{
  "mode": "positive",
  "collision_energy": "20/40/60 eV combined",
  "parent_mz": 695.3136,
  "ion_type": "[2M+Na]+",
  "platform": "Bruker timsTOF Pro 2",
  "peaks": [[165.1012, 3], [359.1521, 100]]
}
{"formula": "C16H24N4O2S", "smiles": "CC(NC(=O)N1CCCC(CC(N)=O)C1)c1csc(C2CC2)n1"}
